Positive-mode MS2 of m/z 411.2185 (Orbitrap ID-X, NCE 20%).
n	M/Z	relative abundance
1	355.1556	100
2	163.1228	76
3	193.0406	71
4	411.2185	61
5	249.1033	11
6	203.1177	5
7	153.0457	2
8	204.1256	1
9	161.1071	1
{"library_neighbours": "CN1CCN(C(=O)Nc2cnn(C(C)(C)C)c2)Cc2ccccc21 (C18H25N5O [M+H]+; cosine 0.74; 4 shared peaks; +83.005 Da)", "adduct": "[M+H]+", "neutral_mass": "410.2118", "candidate_formulas": "C23H27FN4O2 (-1.4 ppm), C18H27F5N4O (+1.8 ppm), C22H31FO6 (+1.8 ppm), C19H36Cl2N2O3 (+2.3 ppm), C16H27FN10S (-3.1 ppm); 41 CHNOPSFCl formulas within 5 ppm", "formula": "C23H27FN4O2", "smiles": "CC(C)(C)n1c(=O)c2ccc(F)cc2n1CC(=O)N1CCN(c2ccccc2)CC1", "name": "2-TERT-BUTYL-6-FLUORO-1-[2-OXO-2-(4-PHENYLPIPERAZIN-1-YL)ETHYL]-2,3-DIHYDRO-1H-INDAZOL-3-ONE"}
